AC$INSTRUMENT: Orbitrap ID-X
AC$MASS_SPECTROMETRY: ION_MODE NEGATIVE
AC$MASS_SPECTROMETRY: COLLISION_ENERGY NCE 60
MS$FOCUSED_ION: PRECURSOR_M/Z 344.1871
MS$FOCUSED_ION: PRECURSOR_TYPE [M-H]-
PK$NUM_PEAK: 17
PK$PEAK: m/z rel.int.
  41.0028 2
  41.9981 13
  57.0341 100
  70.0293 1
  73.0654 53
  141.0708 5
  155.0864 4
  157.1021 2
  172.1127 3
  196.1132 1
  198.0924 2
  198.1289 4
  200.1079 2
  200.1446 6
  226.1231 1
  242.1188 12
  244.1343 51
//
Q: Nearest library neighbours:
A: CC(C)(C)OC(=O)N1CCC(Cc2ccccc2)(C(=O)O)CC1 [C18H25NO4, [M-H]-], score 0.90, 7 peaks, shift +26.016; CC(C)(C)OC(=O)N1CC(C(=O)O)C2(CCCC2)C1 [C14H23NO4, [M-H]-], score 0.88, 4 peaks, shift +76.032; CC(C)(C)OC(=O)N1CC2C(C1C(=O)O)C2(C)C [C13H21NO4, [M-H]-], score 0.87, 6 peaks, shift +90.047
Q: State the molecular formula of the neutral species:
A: C20H27NO4
Q: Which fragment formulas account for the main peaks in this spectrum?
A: 244.1343 C15H18NO2-; 73.0654 C4H9O-; 57.0341 C3H5O-
Q: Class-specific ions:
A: 41.9981 = cyanate
Q: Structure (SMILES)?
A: CC(C)(C)OC(=O)N1CCC2(CC1)CC(CC(=O)O)c1ccccc12
